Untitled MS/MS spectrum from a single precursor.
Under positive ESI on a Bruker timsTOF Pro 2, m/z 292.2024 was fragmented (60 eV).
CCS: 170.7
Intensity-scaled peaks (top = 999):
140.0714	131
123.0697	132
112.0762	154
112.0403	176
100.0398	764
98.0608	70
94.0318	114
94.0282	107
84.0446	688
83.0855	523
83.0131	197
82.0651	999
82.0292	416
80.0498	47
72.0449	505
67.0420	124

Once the [M+H]+ adduct is accounted for, M = 292.2024 - 1.0073 = 291.1951 Da.
Neutral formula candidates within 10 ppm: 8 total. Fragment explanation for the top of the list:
C16H25N3O2 +1.5 ppm, 98%
C13H26FN3O3 -2.4 ppm, 79%
C14H30NO3P -4.1 ppm, 74%
C9H22FN9O +6.8 ppm, 92%
Only C16H25N3O2 explains m/z 112.0403, assigning it to C5H6NO2+; C9H22FN9O does not.
Record: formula C16H25N3O2; mass accuracy +1.5 ppm; RDBE 6; chosen by fragment support.
Product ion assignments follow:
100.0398 C4H6NO2+, loss of C12H20N2
84.0446 C4H6NO+, loss of C12H20N2O
83.0855 C6H11+, loss of C10H15N3O2
83.0131 C4H3O2+, loss of C12H23N3
82.0651 C5H8N+, loss of C11H18N2O2
82.0292 C4H4NO+, loss of C12H22N2O
72.0449 C3H6NO+, loss of C13H20N2O
Give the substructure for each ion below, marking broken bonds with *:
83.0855 *C1CCCCC1
82.0651 *C(CC)CC#N
82.0292 *C1CC(=O)N(*)C1
What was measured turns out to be CCC(CC#N)NC(=O)C1CC(=O)N(C2CCCCC2)C1, i.e. C16H25N3O2.
